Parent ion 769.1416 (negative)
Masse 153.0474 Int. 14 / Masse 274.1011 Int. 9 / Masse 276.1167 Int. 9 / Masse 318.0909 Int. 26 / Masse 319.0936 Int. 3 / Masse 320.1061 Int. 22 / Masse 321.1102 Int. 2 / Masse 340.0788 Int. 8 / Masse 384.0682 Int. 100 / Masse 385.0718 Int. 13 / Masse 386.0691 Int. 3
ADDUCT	[2M-H]-
FORMULA	C17H20ClNO5S
SMILES	CC(C)(C(=O)N1CC2(C1)C(C(=O)O)CCS2(=O)=O)c1cccc(Cl)c1
INSTRUMENT	Bruker timsTOF Pro 2
COLLISION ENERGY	40 eV
CCS	260.9
